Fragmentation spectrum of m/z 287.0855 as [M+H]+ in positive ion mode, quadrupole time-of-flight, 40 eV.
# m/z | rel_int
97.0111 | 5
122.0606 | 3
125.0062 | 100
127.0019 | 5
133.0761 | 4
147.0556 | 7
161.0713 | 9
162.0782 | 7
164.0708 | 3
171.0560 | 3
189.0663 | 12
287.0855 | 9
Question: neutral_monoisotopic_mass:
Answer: 286.0776
Question: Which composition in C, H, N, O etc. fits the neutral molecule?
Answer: C15H14N2O2S
Question: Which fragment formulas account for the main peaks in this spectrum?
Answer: 189.0663 C10H9N2O2+; 162.0782 C9H10N2O+; 161.0713 C9H9N2O+; 147.0556 C8H7N2O+; 125.0062 C6H5OS+
Question: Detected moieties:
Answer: amide, lactam, benzene ring, thiophene
Question: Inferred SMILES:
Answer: c1(C)ccsc1C(=O)Nc1ccc2c(c1)CCC(=O)N2
Question: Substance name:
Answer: 3-methyl-N-(2-oxo-1,2,3,4-tetrahydroquinolin-6-yl)thiophene-2-carboxamide
